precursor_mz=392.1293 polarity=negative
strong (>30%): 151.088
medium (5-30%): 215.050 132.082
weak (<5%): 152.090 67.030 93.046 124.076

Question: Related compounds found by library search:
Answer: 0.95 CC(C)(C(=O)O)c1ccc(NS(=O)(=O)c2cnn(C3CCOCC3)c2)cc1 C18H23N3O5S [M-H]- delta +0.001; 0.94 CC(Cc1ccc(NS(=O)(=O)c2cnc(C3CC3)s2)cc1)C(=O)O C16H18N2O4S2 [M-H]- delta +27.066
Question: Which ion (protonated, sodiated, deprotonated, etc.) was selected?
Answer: [M-H]-
Question: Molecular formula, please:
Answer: C18H23N3O5S
Question: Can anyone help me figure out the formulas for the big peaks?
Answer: 151.088 C8H11N2O-; 132.082 C9H10N-
Question: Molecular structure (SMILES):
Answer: CC(Cc1ccc(NS(=O)(=O)c2cnn(C3CCOCC3)c2)cc1)C(=O)O
Question: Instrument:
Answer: Bruker timsTOF Pro 2
Question: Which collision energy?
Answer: 60 eV
Question: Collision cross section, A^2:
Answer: 183.3
